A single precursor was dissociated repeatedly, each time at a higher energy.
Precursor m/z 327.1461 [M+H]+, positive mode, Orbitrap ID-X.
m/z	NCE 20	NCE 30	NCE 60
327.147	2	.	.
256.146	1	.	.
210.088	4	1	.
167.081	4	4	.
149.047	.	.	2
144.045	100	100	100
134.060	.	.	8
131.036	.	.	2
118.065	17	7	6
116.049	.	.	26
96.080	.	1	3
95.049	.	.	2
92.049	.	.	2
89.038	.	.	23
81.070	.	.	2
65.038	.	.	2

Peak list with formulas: 144.045 C9H6NO+, 118.065 C8H8N+, 116.049 C8H6N+, 89.038 C7H5+
Elemental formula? C17H18N4O3
Identify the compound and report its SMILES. N1C(=O)NC(=O)C12CCCCC2NC(=O)c1cc2ccccc2[nH]1
